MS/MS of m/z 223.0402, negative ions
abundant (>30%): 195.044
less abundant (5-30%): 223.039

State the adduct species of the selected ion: [M-H]-. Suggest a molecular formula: C14H8O3. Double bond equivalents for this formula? 11. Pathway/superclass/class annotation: Polyketides > Polycyclic aromatic polyketides. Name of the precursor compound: 1-HYDROXYANTHRAQUINONE. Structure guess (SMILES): O=C1c2ccccc2C(=O)c2c(O)cccc21. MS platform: Orbitrap ID-X. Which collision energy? 75% (normalized).
